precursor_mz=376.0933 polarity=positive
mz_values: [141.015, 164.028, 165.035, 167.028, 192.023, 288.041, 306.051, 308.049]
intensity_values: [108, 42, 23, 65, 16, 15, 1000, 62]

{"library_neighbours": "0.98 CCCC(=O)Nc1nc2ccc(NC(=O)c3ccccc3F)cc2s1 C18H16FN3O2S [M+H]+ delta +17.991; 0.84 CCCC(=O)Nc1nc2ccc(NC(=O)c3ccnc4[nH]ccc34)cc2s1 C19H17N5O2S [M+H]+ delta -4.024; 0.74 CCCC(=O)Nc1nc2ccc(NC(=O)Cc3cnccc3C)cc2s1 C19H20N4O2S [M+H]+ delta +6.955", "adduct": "[M+H]+", "formula": "C18H15F2N3O2S", "fragments": "308.049 C16H10N3O2S+, 306.051 C14H10F2N3OS+, 141.015 C7H3F2O+", "smiles": "CCCC(=O)Nc1nc2ccc(NC(=O)c3c(F)cccc3F)cc2s1", "instrument": "Bruker timsTOF Pro 2", "collision_energy": "40 eV", "ccs": "193.8"}
